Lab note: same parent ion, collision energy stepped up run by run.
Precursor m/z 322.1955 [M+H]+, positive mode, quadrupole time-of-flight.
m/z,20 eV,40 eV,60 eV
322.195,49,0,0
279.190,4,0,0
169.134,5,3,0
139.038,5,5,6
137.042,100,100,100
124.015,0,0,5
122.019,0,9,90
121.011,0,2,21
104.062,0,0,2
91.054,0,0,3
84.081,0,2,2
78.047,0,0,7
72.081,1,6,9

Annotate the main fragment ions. 137.042 C8H9S+; 122.019 C7H6S+; 121.011 C7H5S+. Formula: C17H27N3OS. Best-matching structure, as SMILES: CCN(C)CC1CCN(C(=O)NCc2ccc(SC)cc2)C1.
